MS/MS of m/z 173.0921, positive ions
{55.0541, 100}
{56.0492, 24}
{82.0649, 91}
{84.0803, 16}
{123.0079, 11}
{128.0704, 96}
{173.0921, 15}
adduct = [M+H-H2O]+
formula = C7H14N2O4
class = Carboxylic acids and derivatives
np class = Amino acids and Peptides / Small peptides
name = 2,6-Diaminopimelic acid
smiles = NC(CCCC(N)C(=O)O)C(=O)O
main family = Streptomycetaceae
instrument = Orbitrap ID-X, MSn scans merged into one pseudo-MS2
collision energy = merged NCE 20/30/40/60
